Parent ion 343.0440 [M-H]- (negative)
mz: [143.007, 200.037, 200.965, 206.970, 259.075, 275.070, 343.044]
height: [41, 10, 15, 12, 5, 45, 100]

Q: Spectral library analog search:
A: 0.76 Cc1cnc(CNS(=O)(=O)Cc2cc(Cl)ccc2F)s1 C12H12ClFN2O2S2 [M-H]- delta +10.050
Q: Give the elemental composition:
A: C13H14ClFN4O2S
Q: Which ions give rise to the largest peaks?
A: 206.970 C7H5ClFO2S-; 143.007 C7H5ClF-
Q: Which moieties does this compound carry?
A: sulfonamide, benzene ring, aryl fluoride, aryl chloride
Q: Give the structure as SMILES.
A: O=S(=O)(Cc1cc(Cl)ccc1F)NC1CCCn2ncnc21
Q: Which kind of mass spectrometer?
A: Bruker timsTOF Pro 2
Q: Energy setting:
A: 20 eV
Q: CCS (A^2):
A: 172.3
